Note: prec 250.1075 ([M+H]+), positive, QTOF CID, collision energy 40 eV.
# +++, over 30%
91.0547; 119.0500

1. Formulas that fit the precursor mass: C13H15NO4 (+0.5 ppm), C7H16N5O3P (+4.6 ppm), C8H15F4NO3 (+5.7 ppm); 10 CHNOPSFCl formulas within 10 ppm
2. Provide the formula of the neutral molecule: C13H15NO4
3. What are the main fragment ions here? 119.0500 C8H7O+; 91.0547 C7H7+
4. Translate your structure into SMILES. O=C(c1cccc(C)c1)N1CCOCC1C(=O)O
